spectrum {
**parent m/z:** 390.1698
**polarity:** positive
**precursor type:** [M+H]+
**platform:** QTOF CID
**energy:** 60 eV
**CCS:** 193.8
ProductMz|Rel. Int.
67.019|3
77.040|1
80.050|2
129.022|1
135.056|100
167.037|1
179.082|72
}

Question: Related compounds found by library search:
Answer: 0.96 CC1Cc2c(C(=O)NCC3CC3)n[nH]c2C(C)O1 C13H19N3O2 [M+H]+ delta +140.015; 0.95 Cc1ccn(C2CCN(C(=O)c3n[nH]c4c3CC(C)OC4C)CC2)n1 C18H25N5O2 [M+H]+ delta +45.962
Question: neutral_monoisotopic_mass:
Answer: 389.1619
Question: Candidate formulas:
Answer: C19H24ClN5O2 (+1.7 ppm), C15H32ClNO6S (-3.5 ppm), C13H26ClF2N5O4 (-4.1 ppm); 96 CHNOPSFCl formulas within 10 ppm
Question: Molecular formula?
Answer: C19H24ClN5O2
Question: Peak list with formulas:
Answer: 179.082 C9H11N2O2+; 135.056 C7H7N2O+; 67.019 C4H3O+
Question: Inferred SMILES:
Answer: CC1Cc2c(C(=O)N3CCC(Nc4ncccc4Cl)CC3)n[nH]c2C(C)O1
